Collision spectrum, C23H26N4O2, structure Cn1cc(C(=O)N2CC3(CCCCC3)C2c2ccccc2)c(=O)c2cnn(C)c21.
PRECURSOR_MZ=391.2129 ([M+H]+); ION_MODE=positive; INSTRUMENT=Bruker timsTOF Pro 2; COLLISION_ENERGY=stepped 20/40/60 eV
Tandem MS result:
190.0617:999[C9H8N3O2+] 219.0883:540[C10H11N4O2+] 149.0351:64 162.0667:47[C8H8N3O+] 208.0722:33
